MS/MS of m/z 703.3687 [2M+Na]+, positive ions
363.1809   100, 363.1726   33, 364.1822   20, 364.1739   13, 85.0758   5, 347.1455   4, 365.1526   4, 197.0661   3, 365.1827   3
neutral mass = 340.1899
formula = C19H24N4O2
smiles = Cc1ccc2c(CC(=O)N3CCC(N4CCNC4=O)CC3)c[nH]c2c1
instrument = Bruker timsTOF Pro 2
collision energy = 60 eV
ccs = 258.4
